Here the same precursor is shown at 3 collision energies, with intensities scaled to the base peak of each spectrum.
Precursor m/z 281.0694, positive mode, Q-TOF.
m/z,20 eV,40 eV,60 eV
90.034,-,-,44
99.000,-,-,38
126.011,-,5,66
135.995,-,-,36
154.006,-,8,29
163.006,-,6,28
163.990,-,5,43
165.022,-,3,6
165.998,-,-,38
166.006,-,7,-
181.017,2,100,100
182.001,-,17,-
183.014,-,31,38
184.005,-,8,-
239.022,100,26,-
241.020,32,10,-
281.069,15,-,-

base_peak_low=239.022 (C10H8ClN2O3+); base_peak_high=181.017 (C8H6ClN2O+)
Adduct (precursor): [M+H]+
Which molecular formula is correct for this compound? C13H13ClN2O3
What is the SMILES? CC(C)OC(=O)Cn1cnc2ccc(Cl)cc2c1=O
